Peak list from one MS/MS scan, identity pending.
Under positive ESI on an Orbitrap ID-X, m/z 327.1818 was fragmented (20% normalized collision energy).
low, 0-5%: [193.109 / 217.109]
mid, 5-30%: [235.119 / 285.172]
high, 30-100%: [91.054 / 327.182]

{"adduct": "[M+H]+", "formula": "C18H22N4O2", "smiles": "N1(c2nc(C)cc(OCc3ccccc3)n2)CCN(C(C)=O)CC1"}
